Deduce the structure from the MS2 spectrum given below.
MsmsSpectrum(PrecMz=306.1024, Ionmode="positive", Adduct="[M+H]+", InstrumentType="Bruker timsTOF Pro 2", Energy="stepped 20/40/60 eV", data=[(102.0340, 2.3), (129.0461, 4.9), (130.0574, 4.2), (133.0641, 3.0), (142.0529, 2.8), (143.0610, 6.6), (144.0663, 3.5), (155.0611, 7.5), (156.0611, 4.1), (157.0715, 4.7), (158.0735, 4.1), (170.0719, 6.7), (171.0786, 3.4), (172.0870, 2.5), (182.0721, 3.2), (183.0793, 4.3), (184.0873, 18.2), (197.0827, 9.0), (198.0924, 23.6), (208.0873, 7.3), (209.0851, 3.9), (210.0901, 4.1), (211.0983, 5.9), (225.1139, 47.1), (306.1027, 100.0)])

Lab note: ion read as [M+H]+, so M = 306.1024 - 1.0073 = 305.0951 Da.
48 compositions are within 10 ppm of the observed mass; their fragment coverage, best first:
C13H15N5O2S +1.6 ppm, 93%
C10H13F2N5O4 +5.1 ppm, 85%
C15H16ClN3O2 +6.6 ppm, 85%
C13H15N5O2S was retained as the molecular formula: +1.6 ppm, RDBE 9, best fragment agreement.
With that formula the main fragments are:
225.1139 C13H13N4+, loss of H3NO2S
208.0873 C13H10N3+, loss of H6N2O2S
197.0827 C11H9N4+, loss of C2H7NO2S
184.0873 C11H10N3+, loss of C2H6N2O2S
170.0719 C10H8N3+, loss of C3H8N2O2S
Verdict: Cc1cc2nc(NCCS(N)(=O)=O)c3ccccc3n2n1 (formula C13H15N5O2S).
